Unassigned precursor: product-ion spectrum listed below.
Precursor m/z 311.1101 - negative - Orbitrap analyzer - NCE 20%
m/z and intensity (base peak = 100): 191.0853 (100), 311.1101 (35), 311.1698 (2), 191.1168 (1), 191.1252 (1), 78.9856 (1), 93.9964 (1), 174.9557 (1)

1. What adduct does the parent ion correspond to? [M-H]-
2. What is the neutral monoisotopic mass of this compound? 312.1177
3. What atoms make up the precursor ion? C11H23N2O4S2-
4. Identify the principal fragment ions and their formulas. 191.0853 C7H15N2O2S-
5. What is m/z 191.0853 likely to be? C7H15N2O2S-
6. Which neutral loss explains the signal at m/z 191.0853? C4H8O2S
7. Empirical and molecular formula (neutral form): C11H24N2O4S2
8. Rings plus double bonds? 1
9. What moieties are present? sulfonamide; piperidine
10. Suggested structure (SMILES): CCCCS(=O)(=O)N1CCCCC1CNS(C)(=O)=O
